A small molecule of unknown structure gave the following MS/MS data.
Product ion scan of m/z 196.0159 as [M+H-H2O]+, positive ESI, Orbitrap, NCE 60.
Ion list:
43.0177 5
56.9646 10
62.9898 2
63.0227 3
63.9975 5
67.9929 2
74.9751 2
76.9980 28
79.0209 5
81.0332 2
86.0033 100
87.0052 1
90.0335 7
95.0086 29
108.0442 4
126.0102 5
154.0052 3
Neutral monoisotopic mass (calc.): 213.0193
Calculated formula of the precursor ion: C9H7ClNO2+
Annotate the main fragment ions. 154.0052 C7H5ClNO+; 126.0102 C6H5ClN+; 108.0442 C6H6NO+; 90.0335 C6H4N+; 43.0177 C2H3O+
Fragment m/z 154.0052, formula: C7H5ClNO+
What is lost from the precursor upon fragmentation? C2H2O (ketene) to 154.0052
State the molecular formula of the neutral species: C9H8ClNO3
Rings/DBs: 6
Does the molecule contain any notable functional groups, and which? carboxylic acid, amide, benzene ring, aryl chloride
Tentative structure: c1(C(=O)O)cccc(Cl)c1NC(C)=O
Compound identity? 2-(acetylamino)-3-chlorobenzoic acid
